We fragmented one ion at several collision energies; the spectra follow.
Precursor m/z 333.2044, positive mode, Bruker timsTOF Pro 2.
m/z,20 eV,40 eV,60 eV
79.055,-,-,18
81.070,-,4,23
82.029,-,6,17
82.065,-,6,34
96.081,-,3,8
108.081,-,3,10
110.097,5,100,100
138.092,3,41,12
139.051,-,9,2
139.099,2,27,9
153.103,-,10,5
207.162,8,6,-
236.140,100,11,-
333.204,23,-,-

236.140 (C12H18N3O2+) rules the low-energy spectrum, and 110.097 (C7H12N+) rules the high-energy one.
{"adduct": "[M+H]+", "fragments": "236.140 C12H18N3O2+; 139.099 C6H11N4+; 138.092 C8H12NO+; 110.097 C7H12N+; 108.081 C7H10N+; 82.065 C5H8N+; 82.029 C4H4NO+; 81.070 C6H9+", "formula": "C16H24N6O2", "smiles": "Cc1cc(NC(=O)CN2CCCCC2Cn2nc(C)nc2C)on1"}
